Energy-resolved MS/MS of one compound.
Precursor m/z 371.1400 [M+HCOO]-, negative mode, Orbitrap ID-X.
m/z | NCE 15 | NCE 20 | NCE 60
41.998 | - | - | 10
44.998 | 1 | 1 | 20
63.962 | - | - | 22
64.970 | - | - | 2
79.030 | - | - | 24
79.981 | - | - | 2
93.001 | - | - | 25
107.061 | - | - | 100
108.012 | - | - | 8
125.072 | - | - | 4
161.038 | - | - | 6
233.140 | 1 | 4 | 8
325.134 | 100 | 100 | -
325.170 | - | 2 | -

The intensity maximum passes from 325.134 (C14H21N4O3S-) at low energy to 107.061 (C6H7N2-) at high energy.
Molecular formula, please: C14H22N4O3S. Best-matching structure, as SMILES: CCc1ncncc1C(=O)NC1CCN(S(=O)(=O)CC)CC1.
